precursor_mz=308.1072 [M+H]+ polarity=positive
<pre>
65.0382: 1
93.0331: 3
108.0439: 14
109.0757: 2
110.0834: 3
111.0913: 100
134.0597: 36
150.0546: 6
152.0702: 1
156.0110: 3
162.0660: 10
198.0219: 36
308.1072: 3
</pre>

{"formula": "C14H17N3O3S", "smiles": "CCc1nc(C)cn1S(=O)(=O)c1ccc(NC(C)=O)cc1", "instrument": "Orbitrap ID-X", "collision_energy": "NCE 30%"}
